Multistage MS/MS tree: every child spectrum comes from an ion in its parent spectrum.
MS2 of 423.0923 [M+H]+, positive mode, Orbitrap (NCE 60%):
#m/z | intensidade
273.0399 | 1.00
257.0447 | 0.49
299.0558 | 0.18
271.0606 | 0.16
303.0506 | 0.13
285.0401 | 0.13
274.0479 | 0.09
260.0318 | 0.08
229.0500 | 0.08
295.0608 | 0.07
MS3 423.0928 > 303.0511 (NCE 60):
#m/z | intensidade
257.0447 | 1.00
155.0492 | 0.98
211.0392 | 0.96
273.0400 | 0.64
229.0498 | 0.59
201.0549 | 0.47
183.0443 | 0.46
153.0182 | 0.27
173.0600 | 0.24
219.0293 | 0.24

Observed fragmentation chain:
C19H19O11+ -(C4H8O4)-> C15H11O7+
FORMULA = C19H18O11
CLASS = Benzopyrans / 1-benzopyrans
NP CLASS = Shikimates and Phenylpropanoids; Xanthones; Plant xanthones
SMILES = O=c1c2cc(O)c(O)cc2oc2cc(O)c(C3OC(CO)C(O)C(O)C3O)c(O)c12
NAME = Mangiferin
REPORTED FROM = Mangifera indica, Salacia reticulata, Hypericum sampsonii, Hypericum perforatum and others
